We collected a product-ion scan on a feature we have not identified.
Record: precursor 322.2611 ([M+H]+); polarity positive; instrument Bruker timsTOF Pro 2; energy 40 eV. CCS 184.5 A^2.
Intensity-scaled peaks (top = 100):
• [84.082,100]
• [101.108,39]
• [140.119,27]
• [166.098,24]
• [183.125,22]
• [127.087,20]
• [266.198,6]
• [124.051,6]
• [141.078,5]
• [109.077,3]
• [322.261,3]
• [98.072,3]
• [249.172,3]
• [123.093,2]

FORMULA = C17H31N5O
GROUPS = tertiary amine, urea, piperidine, pyrazole
SMILES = CC(C)c1nn(C)cc1NC(=O)NC1CCN(C(C)(C)C)CC1
NAME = 1-(1-tert-butylpiperidin-4-yl)-3-[1-methyl-3-(propan-2-yl)-1H-pyrazol-4-yl]urea
